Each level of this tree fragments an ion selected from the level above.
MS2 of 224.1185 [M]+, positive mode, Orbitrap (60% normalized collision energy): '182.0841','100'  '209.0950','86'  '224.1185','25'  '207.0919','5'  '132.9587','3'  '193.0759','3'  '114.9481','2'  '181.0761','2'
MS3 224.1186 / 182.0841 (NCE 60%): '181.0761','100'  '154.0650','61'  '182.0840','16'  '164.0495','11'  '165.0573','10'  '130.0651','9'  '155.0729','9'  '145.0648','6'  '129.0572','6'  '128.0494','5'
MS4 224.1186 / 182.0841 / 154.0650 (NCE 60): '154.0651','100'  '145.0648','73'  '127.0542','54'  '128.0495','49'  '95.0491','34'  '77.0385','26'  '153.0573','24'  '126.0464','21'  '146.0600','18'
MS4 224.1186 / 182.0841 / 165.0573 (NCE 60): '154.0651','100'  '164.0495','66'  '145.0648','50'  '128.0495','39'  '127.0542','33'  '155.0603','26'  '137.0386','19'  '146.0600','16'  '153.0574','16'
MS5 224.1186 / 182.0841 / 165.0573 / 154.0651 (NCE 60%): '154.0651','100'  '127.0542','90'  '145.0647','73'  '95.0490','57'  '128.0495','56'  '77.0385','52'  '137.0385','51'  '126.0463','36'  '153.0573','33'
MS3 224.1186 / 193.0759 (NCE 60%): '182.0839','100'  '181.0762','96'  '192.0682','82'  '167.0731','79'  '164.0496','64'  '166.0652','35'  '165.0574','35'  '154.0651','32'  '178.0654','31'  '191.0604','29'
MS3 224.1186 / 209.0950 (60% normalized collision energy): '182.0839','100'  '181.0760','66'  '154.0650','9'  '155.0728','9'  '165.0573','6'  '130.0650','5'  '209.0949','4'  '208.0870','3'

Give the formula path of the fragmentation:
C14H14N3+, minus C2H4N gives C12H10N2+, minus CH2N gives C11H8N+
C14H14N3+, minus C2H4N gives C12H10N2+, minus H3N gives C12H7N+
C14H14N3+, minus CH5N gives C13H9N2+
C14H14N3+, minus CH3 gives C13H11N3+
Q: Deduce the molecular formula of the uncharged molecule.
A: C14H14N3+
Q: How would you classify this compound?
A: Benzoquinolines
Q: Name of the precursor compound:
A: 3,6-Diamino-10-methylacridinium
Q: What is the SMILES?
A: C[n+]1c2cc(N)ccc2cc2ccc(N)cc21
